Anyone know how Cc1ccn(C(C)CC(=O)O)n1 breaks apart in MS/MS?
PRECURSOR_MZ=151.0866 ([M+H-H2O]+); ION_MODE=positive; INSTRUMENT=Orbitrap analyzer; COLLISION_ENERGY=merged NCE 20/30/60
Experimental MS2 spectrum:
abundant (>30%): [69.0331]
less abundant (5-30%): [41.0384, 83.0600, 109.0757, 151.0864]
low abundance (<5%): [42.0337]
